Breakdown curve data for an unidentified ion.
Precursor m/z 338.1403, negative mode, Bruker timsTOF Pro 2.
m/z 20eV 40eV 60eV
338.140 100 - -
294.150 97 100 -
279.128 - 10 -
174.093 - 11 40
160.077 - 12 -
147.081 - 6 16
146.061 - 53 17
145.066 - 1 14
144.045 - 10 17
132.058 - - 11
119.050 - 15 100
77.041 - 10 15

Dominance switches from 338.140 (C20H20NO4-) to 119.050 (C8H7O-) across the collision energy range.
adduct	[M-H]-
fragments	294.150 C19H20NO2-; 279.128 C18H17NO2-; 174.093 C11H12NO-; 160.077 C10H10NO-; 147.081 C10H11O-; 146.061 C9H8NO-; 145.066 C10H9O-; 144.045 C9H6NO-
formula	C20H21NO4
smiles	COc1cccc(C2CCN(C(=O)c3ccc(C(=O)O)cc3)CC2)c1
